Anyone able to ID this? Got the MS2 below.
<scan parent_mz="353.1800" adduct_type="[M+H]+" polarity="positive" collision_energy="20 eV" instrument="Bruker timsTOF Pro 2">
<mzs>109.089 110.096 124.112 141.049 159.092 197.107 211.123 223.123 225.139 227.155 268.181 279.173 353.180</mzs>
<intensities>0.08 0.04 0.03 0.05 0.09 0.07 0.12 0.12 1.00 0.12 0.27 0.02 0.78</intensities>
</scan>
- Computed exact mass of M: 352.1722
- Looking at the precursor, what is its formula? C20H25N4S+
- Annotate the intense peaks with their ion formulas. 268.181 C17H22N3+, 225.139 C15H17N2+, 223.123 C15H15N2+
- m/z 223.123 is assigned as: C15H15N2+
- Assign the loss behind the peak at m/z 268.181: C3H3NS
- Which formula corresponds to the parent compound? C20H24N4S
- Double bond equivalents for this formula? 11
- Which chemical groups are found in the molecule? tertiary amine; nitrile; benzene ring; piperidine; thiazole
- Annotation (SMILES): CN(Cc1nccs1)C1CC12CCN(Cc1ccc(C#N)cc1)CC2
